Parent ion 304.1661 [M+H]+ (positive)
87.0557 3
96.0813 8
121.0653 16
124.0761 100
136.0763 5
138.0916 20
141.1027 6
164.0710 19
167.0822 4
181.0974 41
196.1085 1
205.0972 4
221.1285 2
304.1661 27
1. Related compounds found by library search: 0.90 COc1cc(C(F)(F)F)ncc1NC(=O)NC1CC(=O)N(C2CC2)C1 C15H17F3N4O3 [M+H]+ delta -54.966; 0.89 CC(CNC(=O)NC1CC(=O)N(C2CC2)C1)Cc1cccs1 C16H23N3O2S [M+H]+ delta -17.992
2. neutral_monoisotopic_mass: 303.1583
3. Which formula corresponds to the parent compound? C16H21N3O3
4. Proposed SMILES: O=C(NC1CC(=O)N(C2CC2)C1)N1CCCc2occc2C1
5. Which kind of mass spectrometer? Bruker timsTOF Pro 2
6. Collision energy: 20 eV
7. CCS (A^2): 171.2
